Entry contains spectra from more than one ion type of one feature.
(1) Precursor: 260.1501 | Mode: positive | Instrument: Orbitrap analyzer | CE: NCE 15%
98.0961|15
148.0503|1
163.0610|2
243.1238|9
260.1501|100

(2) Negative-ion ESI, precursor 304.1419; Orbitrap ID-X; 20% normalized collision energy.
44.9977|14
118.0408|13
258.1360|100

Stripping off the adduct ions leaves 259.1428 from 260.1501 as [M+H]+; 259.1437 from 304.1419 as [M+HCOO]-.
{"formula": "C13H17N5O", "fragments": "from the [M+H]+ precursor, 243.1238 C13H15N4O+, 98.0961 C6H12N+", "smiles": "CC1NCCCC1NC(=O)c1cnc2nccn2c1", "name": "rac-N-[(2R,3R)-2-methylpiperidin-3-yl]imidazo[1,2-a]pyrimidine-6-carboxamide"}
